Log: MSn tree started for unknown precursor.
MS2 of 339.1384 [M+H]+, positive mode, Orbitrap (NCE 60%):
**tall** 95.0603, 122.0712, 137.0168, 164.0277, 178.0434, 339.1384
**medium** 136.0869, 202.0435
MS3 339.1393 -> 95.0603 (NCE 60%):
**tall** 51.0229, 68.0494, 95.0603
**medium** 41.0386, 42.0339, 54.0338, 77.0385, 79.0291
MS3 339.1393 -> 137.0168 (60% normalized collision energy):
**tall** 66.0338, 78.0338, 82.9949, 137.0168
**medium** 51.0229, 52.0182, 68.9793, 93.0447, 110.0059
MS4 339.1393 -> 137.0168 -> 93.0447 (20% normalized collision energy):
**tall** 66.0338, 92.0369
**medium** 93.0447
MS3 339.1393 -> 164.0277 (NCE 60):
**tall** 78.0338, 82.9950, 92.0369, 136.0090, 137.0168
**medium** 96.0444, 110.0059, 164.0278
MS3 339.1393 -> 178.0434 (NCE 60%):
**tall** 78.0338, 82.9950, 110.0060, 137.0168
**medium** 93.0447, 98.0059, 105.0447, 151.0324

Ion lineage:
C17H19N6S+ -(C12H12N4S)-> C5H7N2+
C17H19N6S+ -(C11H14N4)-> C6H5N2S+ -(CS)-> C5H5N2+
C17H19N6S+ -(C10H13N3)-> C7H6N3S+
C17H19N6S+ -(C9H11N3)-> C8H8N3S+
Formula: C17H18N6S
Smiles: Cc1cncnc1N1CC2CN(c3nc4cnccc4s3)CC2C1
